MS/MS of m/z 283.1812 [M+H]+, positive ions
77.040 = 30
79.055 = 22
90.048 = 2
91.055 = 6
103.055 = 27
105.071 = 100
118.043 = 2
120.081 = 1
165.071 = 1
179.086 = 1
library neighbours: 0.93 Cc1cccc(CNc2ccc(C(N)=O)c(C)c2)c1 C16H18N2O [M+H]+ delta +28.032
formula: C18H22N2O
fragments: 105.071 C8H9+, 103.055 C8H7+, 91.055 C7H7+, 79.055 C6H7+, 77.040 C6H5+
diagnostic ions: 91.055 = benzyl/tropylium, 77.040 = phenyl
groups: amide; primary amine; benzene ring
smiles: Cc1ccccc1CN(C)C(=O)C(CN)c1ccccc1
name: 3-amino-N-methyl-N-[(2-methylphenyl)methyl]-2-phenylpropanamide
instrument: Bruker timsTOF Pro 2
collision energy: 60 eV
ccs: 170.3
